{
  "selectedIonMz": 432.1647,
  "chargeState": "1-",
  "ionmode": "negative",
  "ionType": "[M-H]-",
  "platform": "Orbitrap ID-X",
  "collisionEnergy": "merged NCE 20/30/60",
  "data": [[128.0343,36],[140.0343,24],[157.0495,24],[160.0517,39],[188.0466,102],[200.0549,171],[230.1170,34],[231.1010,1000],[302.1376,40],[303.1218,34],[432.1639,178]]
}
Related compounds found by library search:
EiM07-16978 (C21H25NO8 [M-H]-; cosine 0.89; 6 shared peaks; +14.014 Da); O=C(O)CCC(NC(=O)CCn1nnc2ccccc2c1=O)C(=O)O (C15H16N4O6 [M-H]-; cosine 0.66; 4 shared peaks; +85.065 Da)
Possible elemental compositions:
C23H28FNO4S (-0.8 ppm), C18H35Cl2FNO3P (+1.0 ppm), C21H22F3N5O2 (-1.3 ppm), C15H32NO11P (+1.6 ppm), C22H27NO8 (-3.9 ppm); 77 CHNOPSFCl formulas within 5 ppm
Anyone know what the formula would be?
C22H27NO8
Proposed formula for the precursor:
C22H26NO8-
What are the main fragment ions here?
302.1376 C17H20NO4-; 231.1010 C14H15O3-; 200.0549 C8H10NO5-; 188.0466 C11H8O3-; 160.0517 C10H8O2-
Mass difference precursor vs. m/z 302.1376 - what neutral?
C5H6O4
Proposed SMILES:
O=C(O)C(CCC(=O)O)NC(=O)C(C)Oc1ccc2c(CCCC)cc(=O)oc2c1C
What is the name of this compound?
EiM07-16994
